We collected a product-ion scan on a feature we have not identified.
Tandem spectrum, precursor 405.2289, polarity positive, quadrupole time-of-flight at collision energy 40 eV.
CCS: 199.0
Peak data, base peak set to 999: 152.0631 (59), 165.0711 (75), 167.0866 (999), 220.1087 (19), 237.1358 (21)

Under [M+H]+, neutral M equals 405.2289 - 1.0073 = 404.2216 Da.
Mass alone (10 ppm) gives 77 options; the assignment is C24H28N4O2, error +1.0 ppm, RDBE 13.
Key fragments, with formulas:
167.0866 C13H11+, loss of C11H18N4O2
165.0711 C13H9+, loss of C11H20N4O2
Rough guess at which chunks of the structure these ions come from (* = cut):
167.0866 *C(c1ccccc1)c1ccccc1
165.0711 *C(c1ccccc1)c1ccccc1
What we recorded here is 3-{1-[2-(diphenylmethoxy)ethyl]piperidin-3-yl}-1H-pyrazole-4-carboxamide, with formula C24H28N4O2 and SMILES NC(=O)c1c[nH]nc1C1CCCN(CCOC(c2ccccc2)c2ccccc2)C1.
